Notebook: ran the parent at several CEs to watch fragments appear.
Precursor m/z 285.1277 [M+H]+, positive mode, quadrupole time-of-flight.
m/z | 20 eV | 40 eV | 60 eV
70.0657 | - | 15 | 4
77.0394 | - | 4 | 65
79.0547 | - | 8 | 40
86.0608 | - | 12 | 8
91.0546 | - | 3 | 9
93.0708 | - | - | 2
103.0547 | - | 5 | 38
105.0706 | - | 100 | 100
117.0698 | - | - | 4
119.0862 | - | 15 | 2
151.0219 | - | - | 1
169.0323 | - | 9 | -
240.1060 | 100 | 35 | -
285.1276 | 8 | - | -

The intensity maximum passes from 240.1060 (C12H18NO2S+) at low energy to 105.0706 (C8H9+) at high energy.
Fragments: 240.1060 C12H18NO2S+, 105.0706 C8H9+, 103.0547 C8H7+, 86.0608 C4H8NO+, 77.0394 C6H5+, 70.0657 C4H8N+
Formula: C13H20N2O3S
Smiles: Cc1ccc(C)c(S(=O)(=O)CCN(C)CC(N)=O)c1
